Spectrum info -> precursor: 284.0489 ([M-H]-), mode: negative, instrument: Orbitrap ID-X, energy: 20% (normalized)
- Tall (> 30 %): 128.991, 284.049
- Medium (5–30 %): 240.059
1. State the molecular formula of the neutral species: C13H13ClFNO3
2. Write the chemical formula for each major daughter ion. 240.059 C12H12ClFNO-; 128.991 C6H3ClF-
3. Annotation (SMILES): O=C(O)C1CCCN(C(=O)c2c(F)cccc2Cl)C1
